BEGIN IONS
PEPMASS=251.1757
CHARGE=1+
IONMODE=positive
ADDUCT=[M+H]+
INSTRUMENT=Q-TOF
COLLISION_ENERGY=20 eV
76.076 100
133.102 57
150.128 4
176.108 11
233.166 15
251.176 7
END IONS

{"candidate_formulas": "C14H22N2O2 (+1.2 ppm), C7H22N8S (-1.6 ppm), C12H27O3P (-5.4 ppm), C13H27ClO2 (-6.1 ppm), C7H19FN8O (+7.3 ppm); 7 CHNOPSFCl formulas within 10 ppm", "formula": "C14H22N2O2", "smiles": "Cc1ccc(CCNC(=O)NCC(C)O)c(C)c1"}
